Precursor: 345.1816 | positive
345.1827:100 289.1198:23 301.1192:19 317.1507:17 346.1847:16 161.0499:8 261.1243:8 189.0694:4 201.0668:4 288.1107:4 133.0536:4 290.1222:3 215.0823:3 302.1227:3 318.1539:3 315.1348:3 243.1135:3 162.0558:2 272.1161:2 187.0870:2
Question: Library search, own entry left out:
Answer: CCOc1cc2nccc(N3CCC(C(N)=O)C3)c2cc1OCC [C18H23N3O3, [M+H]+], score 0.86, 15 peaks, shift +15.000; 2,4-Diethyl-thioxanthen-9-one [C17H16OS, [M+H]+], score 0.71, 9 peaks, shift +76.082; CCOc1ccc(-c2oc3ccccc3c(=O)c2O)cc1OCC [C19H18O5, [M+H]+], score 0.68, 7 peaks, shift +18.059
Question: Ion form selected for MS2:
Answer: [M+H]+
Question: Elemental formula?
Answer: C19H24N2O4
Question: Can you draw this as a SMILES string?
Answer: CCOc1cc2nccc(N3CCC(C(=O)O)CC3)c2cc1OCC
Question: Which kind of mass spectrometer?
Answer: Bruker timsTOF Pro 2
Question: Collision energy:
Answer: 20/40/60 eV combined
Question: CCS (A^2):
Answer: 184.9
